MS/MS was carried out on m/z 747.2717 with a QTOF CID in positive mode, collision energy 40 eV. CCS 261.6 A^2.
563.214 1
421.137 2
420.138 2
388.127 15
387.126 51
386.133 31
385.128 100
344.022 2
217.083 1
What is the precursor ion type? [2M+Na]+
What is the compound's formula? C19H23ClN2O3
Identify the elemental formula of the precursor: C38H46Cl2N4NaO6+
